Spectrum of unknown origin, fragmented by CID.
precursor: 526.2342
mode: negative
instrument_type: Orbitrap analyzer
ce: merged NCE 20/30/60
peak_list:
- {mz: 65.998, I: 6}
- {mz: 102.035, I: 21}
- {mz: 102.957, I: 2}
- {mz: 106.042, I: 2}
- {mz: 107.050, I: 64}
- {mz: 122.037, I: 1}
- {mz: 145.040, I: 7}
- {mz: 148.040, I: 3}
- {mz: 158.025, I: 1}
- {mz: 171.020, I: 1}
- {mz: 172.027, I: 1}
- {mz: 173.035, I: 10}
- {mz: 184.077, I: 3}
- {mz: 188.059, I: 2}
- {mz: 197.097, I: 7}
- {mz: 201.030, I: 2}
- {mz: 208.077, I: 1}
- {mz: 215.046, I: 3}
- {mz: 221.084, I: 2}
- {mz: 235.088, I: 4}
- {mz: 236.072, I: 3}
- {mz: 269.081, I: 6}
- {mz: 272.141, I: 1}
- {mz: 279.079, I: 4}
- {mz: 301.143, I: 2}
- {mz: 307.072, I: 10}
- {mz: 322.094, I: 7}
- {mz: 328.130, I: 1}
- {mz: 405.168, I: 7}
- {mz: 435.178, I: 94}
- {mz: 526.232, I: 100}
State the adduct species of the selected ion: [M-H]-. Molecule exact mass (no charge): 527.2420. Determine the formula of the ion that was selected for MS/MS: C31H32N3O5-. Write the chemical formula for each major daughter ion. 435.178 C24H25N3O5-, 107.050 C7H7O-, 102.035 C7H4N-. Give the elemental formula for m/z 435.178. C24H25N3O5-. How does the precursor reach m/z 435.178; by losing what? C7H7. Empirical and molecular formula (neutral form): C31H33N3O5. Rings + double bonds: 17. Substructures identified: lactam; ketone; tertiary amine; benzene ring; pyridine; morpholine. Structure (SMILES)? Cc1cc(C(O)=C2C(=O)C(=O)N(CCCN3CCOCC3)C2c2ccncc2)ccc1OCc1ccccc1.
